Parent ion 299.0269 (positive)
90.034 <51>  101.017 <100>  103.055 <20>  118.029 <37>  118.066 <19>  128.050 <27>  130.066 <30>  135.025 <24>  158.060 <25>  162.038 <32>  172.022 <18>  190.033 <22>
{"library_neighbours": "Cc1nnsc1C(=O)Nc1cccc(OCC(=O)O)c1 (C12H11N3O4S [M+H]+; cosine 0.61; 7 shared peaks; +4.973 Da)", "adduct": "[M+H]+", "neutral_mass": "298.0194", "candidate_formulas": "C10H10N4O3S2 (+0.6 ppm), C12H11ClF4S (-3.3 ppm), C11H13Cl2FO4 (+7.2 ppm); 76 CHNOPSFCl formulas within 10 ppm", "formula": "C10H10N4O3S2", "fragments": "118.029 C7H4NO+, 101.017 C3H5N2S+, 90.034 C6H4N+", "smiles": "c1(NC(=O)c2snnc2C)ccc(S(N)(=O)=O)cc1", "instrument": "Bruker timsTOF Pro 2", "collision_energy": "40 eV", "ccs": "167.6"}
